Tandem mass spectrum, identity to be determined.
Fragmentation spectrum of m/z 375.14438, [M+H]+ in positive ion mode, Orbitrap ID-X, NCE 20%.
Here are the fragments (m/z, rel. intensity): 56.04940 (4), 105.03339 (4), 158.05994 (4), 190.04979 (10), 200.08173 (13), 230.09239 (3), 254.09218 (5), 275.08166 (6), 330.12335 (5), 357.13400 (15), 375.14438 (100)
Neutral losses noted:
H2O (water) to 357.13400
Empirical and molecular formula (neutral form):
C21H18N4O3
Structure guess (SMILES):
Cc1c(NC(=O)c2cc(-c3ccccc3)on2)c(=O)n(-c2ccccc2)n1C
